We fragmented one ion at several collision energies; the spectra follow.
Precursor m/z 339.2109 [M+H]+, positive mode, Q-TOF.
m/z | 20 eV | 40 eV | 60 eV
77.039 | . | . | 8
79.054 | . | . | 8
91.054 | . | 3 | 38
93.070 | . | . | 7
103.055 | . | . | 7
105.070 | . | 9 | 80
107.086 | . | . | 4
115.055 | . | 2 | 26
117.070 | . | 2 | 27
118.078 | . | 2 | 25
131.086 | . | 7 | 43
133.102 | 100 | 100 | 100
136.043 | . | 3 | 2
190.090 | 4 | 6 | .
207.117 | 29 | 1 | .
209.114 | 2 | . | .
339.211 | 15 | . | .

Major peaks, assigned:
133.102 C10H13+, 131.086 C10H11+, 118.078 C9H10+, 117.070 C9H9+, 115.055 C9H7+, 105.070 C8H9+, 91.054 C7H7+
Provide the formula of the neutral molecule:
C18H30N2O2S
Top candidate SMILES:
C1CC(NC(C)c2ccc(C)cc2C)CCN1CCS(C)(=O)=O
